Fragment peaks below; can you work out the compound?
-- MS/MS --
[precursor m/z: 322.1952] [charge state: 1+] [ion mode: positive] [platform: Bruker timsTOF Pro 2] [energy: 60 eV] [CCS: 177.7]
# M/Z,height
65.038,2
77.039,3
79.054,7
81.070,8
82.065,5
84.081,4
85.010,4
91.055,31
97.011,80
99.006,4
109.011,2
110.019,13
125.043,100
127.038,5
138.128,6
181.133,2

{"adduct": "[M+H]+", "neutral_mass": "321.1875", "precursor_ion": "C17H28N3OS+", "fragments": "138.128 C9H16N+; 125.043 C7H9S+; 110.019 C6H6S+; 97.011 C5H5S+; 91.055 C7H7+; 82.065 C5H8N+; 81.070 C6H9+; 79.054 C6H7+", "diagnostic_ions": "84.081 = tetrahydropyridinium (piperidine type)", "formula": "C17H27N3OS", "rdbe": "6", "groups": "tertiary amine; urea; piperidine; thiophene", "smiles": "O=C(NC1CCN(CC(=C)C)CC1)NC(C)c1ccc(C)s1"}
